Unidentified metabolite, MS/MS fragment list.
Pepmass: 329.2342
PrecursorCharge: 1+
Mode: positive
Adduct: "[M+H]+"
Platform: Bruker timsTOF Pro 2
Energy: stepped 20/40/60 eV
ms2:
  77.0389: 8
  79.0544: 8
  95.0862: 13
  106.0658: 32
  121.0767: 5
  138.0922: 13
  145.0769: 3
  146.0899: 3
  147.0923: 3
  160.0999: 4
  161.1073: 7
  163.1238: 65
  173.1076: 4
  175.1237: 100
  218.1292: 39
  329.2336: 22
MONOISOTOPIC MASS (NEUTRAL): 328.2263
What's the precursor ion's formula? C19H29N4O+
Base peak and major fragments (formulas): 218.1292 C12H16N3O+, 175.1237 C11H15N2+, 163.1238 C10H15N2+
Assign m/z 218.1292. C12H16N3O+
What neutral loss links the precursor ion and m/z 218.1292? C7H13N
Formula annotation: C19H28N4O
RDB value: 8
Which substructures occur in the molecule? aniline nitrogen, urea, pyridine, pyrrolidine
SMILES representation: Cc1ccc(CNC(=O)N2CC3CCCC3C2)c(N2CCCC2)n1
